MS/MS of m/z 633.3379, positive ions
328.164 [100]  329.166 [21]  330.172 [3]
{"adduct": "[2M+Na]+", "formula": "C16H23N3O3", "instrument": "Bruker timsTOF Pro 2", "collision_energy": "20 eV", "ccs": "247.7"}
